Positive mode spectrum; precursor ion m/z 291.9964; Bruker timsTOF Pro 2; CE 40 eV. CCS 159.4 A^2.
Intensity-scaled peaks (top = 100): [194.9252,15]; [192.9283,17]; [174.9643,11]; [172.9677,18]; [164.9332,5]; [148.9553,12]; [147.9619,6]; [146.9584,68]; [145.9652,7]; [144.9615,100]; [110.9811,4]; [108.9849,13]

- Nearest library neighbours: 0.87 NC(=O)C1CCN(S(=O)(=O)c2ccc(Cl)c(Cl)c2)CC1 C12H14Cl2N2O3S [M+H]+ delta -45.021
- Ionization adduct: [M+H-H2O]+
- Which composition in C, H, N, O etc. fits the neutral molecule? C11H13Cl2NO3S
- Please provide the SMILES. CN(C1(CO)CC1)S(=O)(=O)c1cc(Cl)cc(Cl)c1
